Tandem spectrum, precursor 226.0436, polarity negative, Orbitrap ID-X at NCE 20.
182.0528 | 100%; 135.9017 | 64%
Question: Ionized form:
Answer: [M-H]-
Question: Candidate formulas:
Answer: C9H7F2N3O2 (+1.1 ppm), C10H11FNO2P (-1.2 ppm), C12H9N3S (-3.7 ppm), C6H8F3N3O3 (-4.0 ppm); 6 CHNOPSFCl formulas within 5 ppm
Question: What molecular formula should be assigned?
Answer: C9H7F2N3O2
